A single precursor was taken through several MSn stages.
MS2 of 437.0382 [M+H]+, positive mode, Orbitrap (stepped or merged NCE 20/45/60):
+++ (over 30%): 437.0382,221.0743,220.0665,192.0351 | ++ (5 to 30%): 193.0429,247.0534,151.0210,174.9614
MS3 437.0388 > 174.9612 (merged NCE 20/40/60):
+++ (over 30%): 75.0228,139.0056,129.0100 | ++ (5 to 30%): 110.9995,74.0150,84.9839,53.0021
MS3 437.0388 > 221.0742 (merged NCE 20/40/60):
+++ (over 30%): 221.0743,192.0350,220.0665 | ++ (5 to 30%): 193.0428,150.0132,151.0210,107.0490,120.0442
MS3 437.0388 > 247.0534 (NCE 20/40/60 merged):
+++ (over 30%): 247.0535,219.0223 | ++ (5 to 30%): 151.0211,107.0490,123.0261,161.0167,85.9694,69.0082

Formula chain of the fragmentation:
C19H18ClN2O4S2+ -(C13H14N2O2S)-> C6H4ClO2S+
C19H18ClN2O4S2+ -(C8H5ClO3S)-> C11H13N2OS+
C19H18ClN2O4S2+ -(C7H7ClO2S)-> C12H11N2O2S+
1. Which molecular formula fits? C19H17ClN2O4S2
2. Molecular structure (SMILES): CCOc1ccc(-c2csc(NC(=O)CS(=O)(=O)c3ccc(Cl)cc3)n2)cc1
